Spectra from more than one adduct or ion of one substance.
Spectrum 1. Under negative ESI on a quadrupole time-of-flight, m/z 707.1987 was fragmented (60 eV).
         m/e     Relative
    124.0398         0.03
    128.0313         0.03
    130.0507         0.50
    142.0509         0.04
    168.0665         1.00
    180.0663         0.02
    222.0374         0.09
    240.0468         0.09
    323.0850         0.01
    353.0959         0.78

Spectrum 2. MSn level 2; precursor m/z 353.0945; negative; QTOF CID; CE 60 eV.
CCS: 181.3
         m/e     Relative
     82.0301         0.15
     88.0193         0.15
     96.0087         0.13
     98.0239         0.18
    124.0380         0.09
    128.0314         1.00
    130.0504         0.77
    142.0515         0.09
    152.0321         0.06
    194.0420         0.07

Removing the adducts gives 354.1030 from 707.1987 as [2M-H]-, 354.1018 from 353.0945 as [M-H]-.
Question: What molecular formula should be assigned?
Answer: C16H16F2N2O5
Question: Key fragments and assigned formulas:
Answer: from the [2M-H]- precursor, 222.0374 C11H6F2NO2-; 168.0665 C8H10NO3-; 142.0509 C6H8NO3-; 130.0507 C5H8NO3-; 124.0398 C6H6NO2-
Question: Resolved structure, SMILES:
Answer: O=C(O)C1CN(C(=O)C2CC(=O)N(c3cc(F)cc(F)c3)C2)CCO1
